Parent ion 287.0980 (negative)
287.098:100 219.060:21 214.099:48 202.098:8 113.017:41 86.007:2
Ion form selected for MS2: [M-H]-. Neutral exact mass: 288.1045. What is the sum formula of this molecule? C14H16N4OS. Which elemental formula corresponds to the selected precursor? C14H15N4OS-. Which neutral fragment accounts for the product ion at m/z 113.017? C10H10N2O. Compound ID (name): 2-(5-methyl-1,3,4-thiadiazol-2-yl)-N-{[1-(pyridin-4-yl)cyclopropyl]methyl}acetamide. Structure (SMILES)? Cc1nnc(CC(=O)NCC2(c3ccncc3)CC2)s1. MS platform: Bruker timsTOF Pro 2. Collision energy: 20 eV. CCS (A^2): 171.7.
